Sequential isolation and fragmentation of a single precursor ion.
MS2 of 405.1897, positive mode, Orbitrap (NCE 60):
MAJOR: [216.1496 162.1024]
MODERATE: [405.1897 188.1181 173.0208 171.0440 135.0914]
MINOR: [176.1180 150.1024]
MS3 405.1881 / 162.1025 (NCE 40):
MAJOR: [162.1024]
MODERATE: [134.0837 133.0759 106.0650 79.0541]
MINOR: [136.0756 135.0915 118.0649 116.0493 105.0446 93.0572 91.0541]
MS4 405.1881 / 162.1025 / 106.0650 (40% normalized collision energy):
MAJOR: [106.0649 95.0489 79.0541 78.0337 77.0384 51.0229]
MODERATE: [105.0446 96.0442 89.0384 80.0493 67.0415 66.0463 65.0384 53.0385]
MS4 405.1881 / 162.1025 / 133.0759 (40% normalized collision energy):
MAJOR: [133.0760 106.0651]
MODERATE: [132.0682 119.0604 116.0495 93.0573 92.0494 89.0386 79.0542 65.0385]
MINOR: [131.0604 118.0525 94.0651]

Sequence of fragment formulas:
C21H24F3N4O+, minus C12H12F3NO gives C9H12N3+, minus C2H4N2 gives C7H8N+
C21H24F3N4O+, minus C12H12F3NO gives C9H12N3+, minus CH3N gives C8H9N2+
What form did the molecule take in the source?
[M+H]+
Which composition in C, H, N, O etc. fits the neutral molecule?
C21H23F3N4O
2D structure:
O=C(NC1CCN(c2cc3c(nn2)CCCC3)CC1)c1cccc(C(F)(F)F)c1
